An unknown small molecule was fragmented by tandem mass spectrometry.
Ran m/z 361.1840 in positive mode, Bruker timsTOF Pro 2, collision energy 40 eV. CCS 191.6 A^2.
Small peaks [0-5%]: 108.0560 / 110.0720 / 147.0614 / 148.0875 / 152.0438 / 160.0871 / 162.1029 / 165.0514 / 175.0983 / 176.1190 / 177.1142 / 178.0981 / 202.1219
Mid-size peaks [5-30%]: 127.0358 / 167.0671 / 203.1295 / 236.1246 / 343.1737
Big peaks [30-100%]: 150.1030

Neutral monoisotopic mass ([M+H]+): 361.1840 - 1.0073 = 360.1767 Da
Accurate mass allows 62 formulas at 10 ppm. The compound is C19H22F2N4O (+1.5 ppm, 10 rings plus double bonds).
How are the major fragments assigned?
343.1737 C19H21F2N4+, loss of water (H2O)
236.1246 C14H16F2N+, loss of C5H7N3O
203.1295 C11H15N4+, loss of C8H8F2O
175.0983 C9H11N4+, loss of C10H12F2O
167.0671 C10H9F2+, loss of C9H14N4O
150.1030 C8H12N3+, loss of C11H11F2NO
127.0358 C7H5F2+, loss of C12H18N4O
108.0560 C5H6N3+, loss of C14H17F2NO
Assigned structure C1CCC(NC2CC(c3cc(F)cc(F)c3)C2)C(=O)N1c1ccn(C)n1; molecular formula C19H22F2N4O.
Heads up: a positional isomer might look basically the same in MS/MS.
